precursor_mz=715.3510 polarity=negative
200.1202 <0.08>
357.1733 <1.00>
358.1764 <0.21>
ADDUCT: [2M-H]-
FORMULA: C22H22N4O
PRECURSOR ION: C44H43N8O2-
SMILES: Cc1ccc2cc(C(=O)N3CCC(c4nc5ccccc5[nH]4)CC3)[nH]c2c1
INSTRUMENT: Bruker timsTOF Pro 2
COLLISION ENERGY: stepped 20/40/60 eV
CCS: 270.4
